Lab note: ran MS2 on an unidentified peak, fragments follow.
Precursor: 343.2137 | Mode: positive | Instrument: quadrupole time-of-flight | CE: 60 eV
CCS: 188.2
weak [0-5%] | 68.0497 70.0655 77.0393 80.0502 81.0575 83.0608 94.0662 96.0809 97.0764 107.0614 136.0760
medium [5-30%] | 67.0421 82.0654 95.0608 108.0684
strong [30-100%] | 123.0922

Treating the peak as [M+H]+ leaves a neutral of 343.2137 - 1.0073 = 342.2064 Da.
Taking C19H26N4O2 from the 33 candidates at 10 ppm (+2.5 ppm error, RDBE 9).
Assigned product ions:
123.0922 C7H11N2+, loss of C12H16N2O2
108.0684 C6H8N2+, loss of C13H19N2O2
95.0608 C5H7N2+, loss of C14H20N2O2
82.0654 C5H8N+, loss of C14H19N3O2
80.0502 C5H6N+, loss of C14H21N3O2
68.0497 C4H6N+, loss of C15H21N3O2
67.0421 C4H5N+, loss of C15H22N3O2
Here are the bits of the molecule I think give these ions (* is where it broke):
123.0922 *Cc1cn(C)nc1CC
108.0684 *c1cn(C)nc1CC
82.0654 *CN1CCCC1*
80.0502 *CN1CCCC1*
The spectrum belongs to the C19H26N4O2 compound C1CCC(C(=O)Nc2ccc(OC)cc2)N1Cc1cn(C)nc1CC.
